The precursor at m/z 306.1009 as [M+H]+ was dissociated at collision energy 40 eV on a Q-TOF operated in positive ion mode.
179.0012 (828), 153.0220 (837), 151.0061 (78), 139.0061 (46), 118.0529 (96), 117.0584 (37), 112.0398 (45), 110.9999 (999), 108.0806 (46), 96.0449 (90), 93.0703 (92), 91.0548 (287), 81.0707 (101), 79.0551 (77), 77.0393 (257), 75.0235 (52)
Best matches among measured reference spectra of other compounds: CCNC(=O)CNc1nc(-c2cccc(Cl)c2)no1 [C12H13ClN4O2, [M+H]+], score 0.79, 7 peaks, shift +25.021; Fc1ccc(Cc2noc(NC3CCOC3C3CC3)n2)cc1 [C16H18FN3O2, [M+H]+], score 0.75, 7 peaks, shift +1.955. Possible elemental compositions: C8H16ClN9S (-0.5 ppm), C15H16ClN3O2 (+1.7 ppm), C8H18F3N5S2 (-6.4 ppm), C10H16FN5O3S (-7.1 ppm), C11H20N3O3PS (-8.8 ppm); 50 CHNOPSFCl formulas within 10 ppm. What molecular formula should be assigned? C15H16ClN3O2. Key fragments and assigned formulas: 179.0012 C8H4ClN2O+, 153.0220 C7H6ClN2+, 110.9999 C6H4Cl+, 91.0548 C7H7+, 77.0393 C6H5+. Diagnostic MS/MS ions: 77.0393 = phenyl. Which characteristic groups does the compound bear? benzene ring; aryl chloride. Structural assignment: Clc1cccc(-c2noc(NC3CCOC3C3CC3)n2)c1.
